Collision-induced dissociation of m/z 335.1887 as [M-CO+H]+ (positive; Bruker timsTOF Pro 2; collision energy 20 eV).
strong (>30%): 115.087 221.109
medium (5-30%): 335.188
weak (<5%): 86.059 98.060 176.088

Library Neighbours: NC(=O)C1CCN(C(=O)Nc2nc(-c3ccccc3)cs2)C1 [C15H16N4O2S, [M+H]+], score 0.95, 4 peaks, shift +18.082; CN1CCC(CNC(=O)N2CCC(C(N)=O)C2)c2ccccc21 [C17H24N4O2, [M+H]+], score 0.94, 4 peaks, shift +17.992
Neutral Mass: 362.1776
Candidate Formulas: C13H26F4N4OS (0.0 ppm), C18H26N4O2S (-3.6 ppm), C15H29F3O4S (+6.8 ppm), C14H19FN10O (+10.0 ppm); 63 CHNOPSFCl formulas within 10 ppm
Formula: C18H26N4O2S
Precursor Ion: C17H27N4OS+
Fragments: 115.087 C5H11N2O+; 98.060 C5H8NO+
Smiles: O=C1CNCCN1CC(=O)N(Cc1ccsc1)C1CC12CCNCC2
